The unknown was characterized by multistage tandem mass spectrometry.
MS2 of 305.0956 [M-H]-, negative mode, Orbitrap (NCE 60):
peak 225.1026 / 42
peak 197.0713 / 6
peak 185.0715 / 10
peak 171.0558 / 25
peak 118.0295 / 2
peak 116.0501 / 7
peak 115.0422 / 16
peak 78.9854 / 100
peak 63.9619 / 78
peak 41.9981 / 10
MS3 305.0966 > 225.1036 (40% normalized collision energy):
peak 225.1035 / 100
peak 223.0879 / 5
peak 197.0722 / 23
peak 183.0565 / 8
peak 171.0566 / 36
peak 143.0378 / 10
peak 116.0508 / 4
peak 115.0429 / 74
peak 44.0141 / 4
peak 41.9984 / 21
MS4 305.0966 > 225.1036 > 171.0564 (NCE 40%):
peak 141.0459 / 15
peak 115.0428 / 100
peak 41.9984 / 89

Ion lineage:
C15H17N2O3S- -(CH4O2S)-> C14H13N2O- -(C4H6)-> C10H7N2O-
{"formula": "C15H18N2O3S", "smiles": "CS(=O)(=O)C1CCCN(C(=O)c2ccc3cc[nH]c3c2)C1"}
